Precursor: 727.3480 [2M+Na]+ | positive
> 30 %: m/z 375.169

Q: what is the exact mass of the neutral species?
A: 352.1787
Q: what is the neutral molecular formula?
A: C21H24N2O3
Q: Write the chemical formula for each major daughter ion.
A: 375.169 C21H24N2NaO3+
Q: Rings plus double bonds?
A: 11
Q: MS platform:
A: Bruker timsTOF Pro 2
Q: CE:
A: 40 eV
Q: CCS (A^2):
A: 282.3
